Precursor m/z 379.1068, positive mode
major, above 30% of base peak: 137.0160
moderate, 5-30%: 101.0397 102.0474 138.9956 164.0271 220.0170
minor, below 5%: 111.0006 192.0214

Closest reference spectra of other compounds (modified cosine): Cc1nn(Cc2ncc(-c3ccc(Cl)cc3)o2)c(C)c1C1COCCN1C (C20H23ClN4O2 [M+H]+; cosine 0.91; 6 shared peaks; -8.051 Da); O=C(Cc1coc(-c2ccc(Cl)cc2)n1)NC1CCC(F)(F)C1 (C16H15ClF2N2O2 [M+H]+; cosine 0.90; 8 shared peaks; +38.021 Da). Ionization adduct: [M+H]+. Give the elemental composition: C18H19ClN2O5. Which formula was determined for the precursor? C18H20ClN2O5+. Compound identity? 2-{2-[2-(4-chlorophenyl)-1,3-oxazol-4-yl]-N-(oxan-4-yl)acetamido}acetic acid. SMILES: O=C(O)CN(C(=O)Cc1coc(-c2ccc(Cl)cc2)n1)C1CCOCC1. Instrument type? Bruker timsTOF Pro 2. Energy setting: 60 eV. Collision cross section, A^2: 191.8.
